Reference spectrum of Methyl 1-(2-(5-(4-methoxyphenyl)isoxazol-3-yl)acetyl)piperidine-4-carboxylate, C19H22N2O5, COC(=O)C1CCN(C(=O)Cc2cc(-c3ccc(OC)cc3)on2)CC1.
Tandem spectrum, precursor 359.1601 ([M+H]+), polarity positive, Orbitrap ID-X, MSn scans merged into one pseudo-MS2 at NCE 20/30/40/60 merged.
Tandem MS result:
55.0542(152) [C4H7+];56.0494(164) [C3H6N+];77.0385(153) [C6H5+];84.0807(416) [C5H10N+];112.0756(338) [C6H10NO+];117.0572(138) [C8H7N+];133.0648(338);135.0440(458) [C8H7O2+];142.0862(235) [C7H12NO2+];144.1018(874) [C7H14NO2+];145.0522(173) [C9H7NO+];160.0757(262) [C10H10NO+];188.0705(550) [C11H10NO2+];216.0654(424) [C12H10NO3+];299.1390(167) [C17H19N2O3+];359.1595(999) [C19H23N2O5+]
